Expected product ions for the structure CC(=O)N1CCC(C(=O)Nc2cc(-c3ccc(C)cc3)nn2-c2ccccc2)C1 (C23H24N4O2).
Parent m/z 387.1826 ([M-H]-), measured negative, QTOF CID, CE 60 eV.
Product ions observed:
- above 30% of base peak: 248.118 [C16H14N3-], 302.128 [C19H16N3O-]
- 5-30%: 84.044 [C4H6NO-], 92.049 [C6H6N-], 93.034 [C6H5O-], 98.060 [C5H8NO-], 172.087 [C10H10N3-], 182.072 [C11H8N3-], 196.074, 251.130 [C15H15N4-], 274.098 [C17H12N3O-], 345.173 [C21H21N4O-]
